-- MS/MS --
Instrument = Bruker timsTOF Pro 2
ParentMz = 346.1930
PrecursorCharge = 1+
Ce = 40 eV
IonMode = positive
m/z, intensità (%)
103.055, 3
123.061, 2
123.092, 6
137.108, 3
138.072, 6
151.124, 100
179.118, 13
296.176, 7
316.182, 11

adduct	[M+H]+
candidate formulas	C20H28NO2P (-0.1 ppm), C19H24FN3O2 (+1.4 ppm), C11H29ClFN7S (-5.9 ppm), C17H32NO2PS (-9.9 ppm); 39 CHNOPSFCl formulas within 10 ppm
formula	C19H24FN3O2
fragments	316.182 C18H23FN3O+; 179.118 C10H15N2O+; 138.072 C8H9FN+; 137.108 C8H13N2+; 123.092 C7H11N2+
groups	amide; benzene ring; pyrazole; aryl fluoride
smiles	CCc1nn(C)c(CC)c1CC(=O)NC1(c2ccccc2F)COC1
